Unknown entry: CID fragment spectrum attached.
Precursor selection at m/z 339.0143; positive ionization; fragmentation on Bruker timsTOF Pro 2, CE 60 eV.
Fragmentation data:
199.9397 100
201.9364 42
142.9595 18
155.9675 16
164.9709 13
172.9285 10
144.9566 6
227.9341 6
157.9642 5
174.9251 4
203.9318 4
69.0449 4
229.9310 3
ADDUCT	[M+H]+
NEUTRAL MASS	338.0063
PRECURSOR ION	C13H12ClN4OS2+
FRAGMENTS	227.9341 C8H3ClNOS2+, 199.9397 C7H3ClNS2+, 164.9709 C7H3NS2+
FORMULA	C13H11ClN4OS2
RDBE	10
SMILES	N(CCn1ccnc1)C(=O)c1cnc(-c2ccc(Cl)s2)s1
NAME	2-(5-chlorothiophen-2-yl)-N-[2-(1H-imidazol-1-yl)ethyl]-1,3-thiazole-5-carboxamide
